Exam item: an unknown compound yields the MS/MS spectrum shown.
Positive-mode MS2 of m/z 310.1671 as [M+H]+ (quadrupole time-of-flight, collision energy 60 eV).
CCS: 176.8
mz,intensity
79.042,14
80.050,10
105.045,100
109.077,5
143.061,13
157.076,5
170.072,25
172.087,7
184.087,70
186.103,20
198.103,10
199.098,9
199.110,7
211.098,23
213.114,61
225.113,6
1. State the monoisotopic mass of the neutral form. 309.1590
2. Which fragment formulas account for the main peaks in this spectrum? 213.114 C12H13N4+; 211.098 C12H11N4+; 198.103 C12H12N3+; 186.103 C11H12N3+; 184.087 C11H10N3+; 170.072 C10H8N3+; 105.045 C6H5N2+; 79.042 C5H5N+
3. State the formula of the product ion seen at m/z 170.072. C10H8N3+
4. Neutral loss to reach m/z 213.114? C5H7NO
5. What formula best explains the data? C17H19N5O
6. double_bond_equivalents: 11
7. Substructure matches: aniline nitrogen; pyridine; pyrimidine
8. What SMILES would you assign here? Cc1cc(CN(C)c2nc(-c3ccncc3)nc(C)c2C)no1
9. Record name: N,5,6-trimethyl-N-[(5-methyl-1,2-oxazol-3-yl)methyl]-2-(pyridin-4-yl)pyrimidin-4-amine
